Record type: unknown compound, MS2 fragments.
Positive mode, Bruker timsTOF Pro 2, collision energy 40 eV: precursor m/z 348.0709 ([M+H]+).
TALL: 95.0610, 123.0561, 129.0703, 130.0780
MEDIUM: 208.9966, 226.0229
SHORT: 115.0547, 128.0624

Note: [M+H]+ assumed; M = 348.0709 - 1.0073 = 347.0636 Da.
Elemental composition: C16H18BrN3O, +0.9 ppm, RDBE 9.
Main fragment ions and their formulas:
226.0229 C10H13BrN+, loss of C6H6N2O
208.9966 C10H10Br+, loss of C6H9N3O
130.0780 C10H10+, loss of C6H9BrN3O
129.0703 C10H9+, loss of C6H10BrN3O
128.0624 C10H8+, loss of C6H11BrN3O
123.0561 C6H7N2O+, loss of C10H12BrN
95.0610 C5H7N2+, loss of C11H12BrNO
Here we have 1-[2-(3-bromophenyl)pyrrolidin-1-yl]-2-(5-methyl-1H-pyrazol-3-yl)ethan-1-one, C16H18BrN3O, whose SMILES is Cc1cc(CC(=O)N2CCCC2c2cccc(Br)c2)n[nH]1.
